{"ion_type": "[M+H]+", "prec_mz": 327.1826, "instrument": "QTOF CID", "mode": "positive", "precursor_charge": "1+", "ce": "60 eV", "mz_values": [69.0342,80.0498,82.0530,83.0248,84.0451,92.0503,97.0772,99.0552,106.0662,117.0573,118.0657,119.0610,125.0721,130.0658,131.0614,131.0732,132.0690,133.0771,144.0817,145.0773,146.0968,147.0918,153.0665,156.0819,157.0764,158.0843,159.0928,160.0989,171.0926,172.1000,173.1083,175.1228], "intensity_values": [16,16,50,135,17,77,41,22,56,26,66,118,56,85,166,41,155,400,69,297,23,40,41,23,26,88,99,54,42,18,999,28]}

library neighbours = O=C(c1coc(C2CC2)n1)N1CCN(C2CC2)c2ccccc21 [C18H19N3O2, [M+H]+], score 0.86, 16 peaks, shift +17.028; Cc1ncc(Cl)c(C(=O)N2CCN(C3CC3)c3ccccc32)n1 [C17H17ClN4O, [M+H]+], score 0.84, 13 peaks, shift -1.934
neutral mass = 326.1743
candidate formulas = C18H22N4O2 (+3.2 ppm), C18H30OS2 (+4.6 ppm), C13H23ClN8 (+5.8 ppm), C11H19FN10O (+7.9 ppm); 32 CHNOPSFCl formulas within 10 ppm
formula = C18H22N4O2
fragments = 173.1083 C11H13N2+; 145.0773 C9H9N2+; 133.0771 C8H9N2+
smiles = Cc1noc(CCCC(=O)N2CCN(C3CC3)c3ccccc32)n1
